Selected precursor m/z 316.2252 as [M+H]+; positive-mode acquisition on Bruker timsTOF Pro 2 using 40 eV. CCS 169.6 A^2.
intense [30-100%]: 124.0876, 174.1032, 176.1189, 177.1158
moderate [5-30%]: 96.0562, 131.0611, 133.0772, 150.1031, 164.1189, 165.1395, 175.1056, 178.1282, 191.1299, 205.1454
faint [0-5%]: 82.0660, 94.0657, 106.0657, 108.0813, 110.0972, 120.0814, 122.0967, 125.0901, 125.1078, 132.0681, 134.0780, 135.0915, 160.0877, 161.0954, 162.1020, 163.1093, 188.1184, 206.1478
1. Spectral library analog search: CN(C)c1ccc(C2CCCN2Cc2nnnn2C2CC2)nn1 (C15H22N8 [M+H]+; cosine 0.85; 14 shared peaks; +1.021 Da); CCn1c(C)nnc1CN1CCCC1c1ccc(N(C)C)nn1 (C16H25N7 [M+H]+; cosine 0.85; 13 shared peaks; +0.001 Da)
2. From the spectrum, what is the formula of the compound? C16H25N7
3. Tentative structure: N1(Cc2c(C)nnn2CC)CCCC1c1ccc(N(C)C)nn1
